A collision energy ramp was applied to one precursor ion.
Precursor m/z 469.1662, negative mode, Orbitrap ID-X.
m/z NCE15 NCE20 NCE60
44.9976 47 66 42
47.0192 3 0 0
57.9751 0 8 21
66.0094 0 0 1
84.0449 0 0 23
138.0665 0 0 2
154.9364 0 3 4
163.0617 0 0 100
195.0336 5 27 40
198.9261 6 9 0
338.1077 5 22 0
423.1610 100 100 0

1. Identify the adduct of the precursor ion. [M+HCOO]-
2. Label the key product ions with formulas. 423.1610 C21H23N6O2S-, 338.1077 C17H16N5OS-, 84.0449 C4H6NO-
3. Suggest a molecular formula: C21H24N6O2S
4. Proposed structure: O=C(NCCc1c[nH]c2ccccc12)C1CCCN1c1nnc(N2CCCC2=O)s1
5. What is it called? N-[2-(1H-indol-3-yl)ethyl]-1-[5-(2-oxopyrrolidin-1-yl)-1,3,4-thiadiazol-2-yl]pyrrolidine-2-carboxamide
